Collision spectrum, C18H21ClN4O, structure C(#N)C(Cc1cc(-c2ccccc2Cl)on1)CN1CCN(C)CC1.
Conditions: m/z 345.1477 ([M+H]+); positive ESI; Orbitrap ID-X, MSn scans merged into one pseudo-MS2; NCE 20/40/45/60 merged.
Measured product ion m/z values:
# abundant (above 30% of base peak)
70.0649 [C4H8N+], 113.1072 [C6H13N2+], 345.1475 [C18H22ClN4O+]
# less abundant (5-30%)
42.0338 [C2H4N+], 98.0837 [C5H10N2+], 138.9945, 182.0839 [C12H10N2+], 245.0474 [C13H10ClN2O+]
# low abundance (below 5%)
58.0650 [C3H8N+], 75.0228 [C6H3+], 83.0602 [C4H7N2+], 101.1072 [C5H13N2+], 129.0571 [C9H7N+], 154.0650, 164.0262 [C9H7ClN+], 181.0760 [C12H9N2+]
